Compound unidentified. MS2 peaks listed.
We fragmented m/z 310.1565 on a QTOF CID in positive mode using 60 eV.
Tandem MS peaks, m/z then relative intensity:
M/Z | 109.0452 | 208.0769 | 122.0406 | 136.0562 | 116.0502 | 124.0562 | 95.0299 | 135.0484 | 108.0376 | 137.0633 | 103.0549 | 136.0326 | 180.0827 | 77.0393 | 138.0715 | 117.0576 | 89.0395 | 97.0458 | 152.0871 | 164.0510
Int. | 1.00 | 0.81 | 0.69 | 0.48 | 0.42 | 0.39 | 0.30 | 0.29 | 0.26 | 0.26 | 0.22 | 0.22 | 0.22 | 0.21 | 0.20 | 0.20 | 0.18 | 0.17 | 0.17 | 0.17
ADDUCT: [M+H]+
DIAGNOSTIC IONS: 109.0452 = fluorobenzyl
FORMULA: C15H20FN3O3
SMILES: CC(=O)NCCNC(=O)c1ccc(N2CCOCC2)c(F)c1
